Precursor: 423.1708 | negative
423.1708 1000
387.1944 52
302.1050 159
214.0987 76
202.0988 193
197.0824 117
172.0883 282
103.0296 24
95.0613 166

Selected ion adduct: [M-H]-
Neutral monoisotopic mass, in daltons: 424.1778
Possible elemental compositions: C22H25ClN6O (+0.6 ppm), C14H26ClF5N6O (+0.9 ppm), C11H24F4N8O5 (-5.9 ppm), C22H30ClFN2OS (+6.9 ppm); 157 CHNOPSFCl formulas within 10 ppm
What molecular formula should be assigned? C22H25ClN6O
Assigned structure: N(Cc1ccc(-n2nc(C)cc2C)nc1)c1ncc(C(=O)N2CCCCC2)cc1Cl
Instrument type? Bruker timsTOF Pro 2
Which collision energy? 40 eV
Collision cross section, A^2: 220.0
